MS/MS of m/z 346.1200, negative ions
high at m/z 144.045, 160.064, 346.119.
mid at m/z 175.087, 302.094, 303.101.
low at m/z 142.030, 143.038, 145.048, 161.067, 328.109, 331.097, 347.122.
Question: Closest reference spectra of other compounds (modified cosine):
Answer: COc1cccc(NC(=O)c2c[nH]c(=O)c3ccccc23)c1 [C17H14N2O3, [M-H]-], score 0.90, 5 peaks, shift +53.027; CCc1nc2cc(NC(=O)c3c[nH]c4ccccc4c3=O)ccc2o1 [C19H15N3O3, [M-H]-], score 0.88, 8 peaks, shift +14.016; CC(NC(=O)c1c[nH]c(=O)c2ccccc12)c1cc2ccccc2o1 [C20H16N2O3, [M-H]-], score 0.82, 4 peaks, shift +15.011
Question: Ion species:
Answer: [M-H]-
Question: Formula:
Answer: C20H17N3O3
Question: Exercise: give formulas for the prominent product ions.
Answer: 328.109 C20H14N3O2-; 302.094 C18H12N3O2-; 175.087 C10H11N2O-; 160.064 C9H8N2O-; 144.045 C9H6NO-
Question: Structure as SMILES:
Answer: CN1C(=O)CCc2cc(NC(=O)c3c[nH]c4ccccc4c3=O)ccc21
Question: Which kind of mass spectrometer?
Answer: Bruker timsTOF Pro 2
Question: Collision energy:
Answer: 40 eV
Question: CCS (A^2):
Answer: 187.8
